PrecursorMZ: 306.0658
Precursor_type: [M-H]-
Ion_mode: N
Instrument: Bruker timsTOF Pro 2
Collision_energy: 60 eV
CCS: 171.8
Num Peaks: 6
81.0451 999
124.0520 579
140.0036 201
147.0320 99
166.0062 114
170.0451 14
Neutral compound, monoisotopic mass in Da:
307.0724
Molecular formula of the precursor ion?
C14H13ClN3O3-
Main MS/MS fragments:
166.0062 C8H5ClNO-; 124.0520 C5H6N3O-; 81.0451 C4H5N2-
Calculated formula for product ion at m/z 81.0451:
C4H5N2-
Mass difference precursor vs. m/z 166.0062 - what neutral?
C6H8N2O2
Write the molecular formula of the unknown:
C14H14ClN3O3
Total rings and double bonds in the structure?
9
List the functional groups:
amide, methoxy, benzene ring, pyrimidine, aryl chloride
Identify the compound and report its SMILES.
COc1cccc(Cl)c1CC(=O)Nc1cc(C)[nH]c(=O)n1
